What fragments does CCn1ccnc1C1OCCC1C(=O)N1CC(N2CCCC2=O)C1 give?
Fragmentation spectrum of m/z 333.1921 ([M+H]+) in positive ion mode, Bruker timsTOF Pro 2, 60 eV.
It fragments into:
97.029 999 "C5H5O2+"; 124.077 770 "C7H10NO+"; 142.087 687 "C7H12NO2+"; 96.082 514 "C6H10N+"; 125.072 392 "C6H9N2O+";
119.061 336 "C7H7N2+"; 97.077 315 "C5H9N2+"; 109.077 258 "C6H9N2+"; 98.060 226 "C5H8NO+"; 147.092 207 "C9H11N2+";
112.077 197 "C6H10NO+"; 135.093 174 "C8H11N2+"; 97.040 152 "C4H5N2O+"; 123.056 148 "C6H7N2O+"; 86.060 137 "C4H8NO+";
133.077 126 "C8H9N2+"; 193.098 122 "C10H13N2O2+"; 121.077 122 "C7H9N2+"; 162.080 113 "C9H10N2O+"; 163.088 110 "C9H11N2O+"
